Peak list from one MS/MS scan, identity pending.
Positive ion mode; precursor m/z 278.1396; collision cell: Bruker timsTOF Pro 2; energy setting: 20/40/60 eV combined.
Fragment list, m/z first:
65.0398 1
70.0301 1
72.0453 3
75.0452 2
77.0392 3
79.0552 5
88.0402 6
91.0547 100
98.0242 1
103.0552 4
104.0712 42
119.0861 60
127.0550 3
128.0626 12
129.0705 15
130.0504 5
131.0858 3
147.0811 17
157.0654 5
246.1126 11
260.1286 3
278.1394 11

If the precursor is [M+H]+, then M = 278.1396 - 1.0073 = 277.1323 Da.
Candidates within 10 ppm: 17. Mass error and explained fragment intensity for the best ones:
C15H19NO4 +3.3 ppm, 99%
C9H20N5O3P +7.0 ppm, 98%
C8H16FN7O3 +8.9 ppm, 98%
C10H17F2N5O2 -9.8 ppm, 79%
C15H19NO4 accounts for the largest share of fragment intensity and is selected (+3.3 ppm, RDBE 7).
Formulas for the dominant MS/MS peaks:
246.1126 C14H16NO3+, loss of methanol (CH4O)
157.0654 C11H9O+, loss of C4H11NO3
147.0811 C10H11O+, loss of C5H9NO3
129.0705 C10H9+, loss of C5H11NO4
128.0626 C10H8+, loss of C5H12NO4
119.0861 C9H11+, loss of C6H9NO4
104.0712 C4H10NO2+, loss of C11H10O2
91.0547 C7H7+, loss of C8H13NO4
88.0402 C3H6NO2+, loss of C12H14O2
Correct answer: COC(=O)CCNC(=O)C1(c2ccccc2)CC(O)C1 with formula C15H19NO4
